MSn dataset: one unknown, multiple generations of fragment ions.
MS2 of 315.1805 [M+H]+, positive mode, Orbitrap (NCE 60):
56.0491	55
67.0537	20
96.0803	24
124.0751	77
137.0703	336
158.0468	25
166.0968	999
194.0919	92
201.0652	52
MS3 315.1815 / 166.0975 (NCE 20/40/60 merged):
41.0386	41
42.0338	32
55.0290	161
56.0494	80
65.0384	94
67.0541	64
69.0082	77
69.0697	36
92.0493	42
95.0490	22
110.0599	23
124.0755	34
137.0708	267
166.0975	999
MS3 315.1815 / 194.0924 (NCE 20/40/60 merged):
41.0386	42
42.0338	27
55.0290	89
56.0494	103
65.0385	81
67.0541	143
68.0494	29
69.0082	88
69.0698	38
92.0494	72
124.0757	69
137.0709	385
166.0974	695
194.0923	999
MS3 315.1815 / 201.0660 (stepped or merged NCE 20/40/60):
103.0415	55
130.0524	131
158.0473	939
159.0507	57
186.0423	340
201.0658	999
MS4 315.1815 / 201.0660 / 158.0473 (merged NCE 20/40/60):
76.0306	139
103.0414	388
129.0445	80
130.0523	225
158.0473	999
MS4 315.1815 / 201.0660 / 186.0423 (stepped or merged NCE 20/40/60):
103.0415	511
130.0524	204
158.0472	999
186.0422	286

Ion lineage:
C17H23N4O2+, minus C9H11NO gives C8H12N3O+
C17H23N4O2+, minus C8H11N gives C9H12N3O2+
Q: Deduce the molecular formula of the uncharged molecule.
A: C17H22N4O2
Q: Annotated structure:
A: CCc1nc(N)n(CC(=O)Nc2cccc(C)c2C)c(=O)c1C
